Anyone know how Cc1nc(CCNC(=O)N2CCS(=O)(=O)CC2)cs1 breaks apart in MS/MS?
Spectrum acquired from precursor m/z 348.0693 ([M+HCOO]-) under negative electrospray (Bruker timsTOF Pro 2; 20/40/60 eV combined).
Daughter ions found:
• 302.063[100] C11H16N3O3S2-
• 134.028[78] C4H8NO2S-
• 167.028[14] C7H7N2OS-
• 210.071[9] C9H12N3OS-
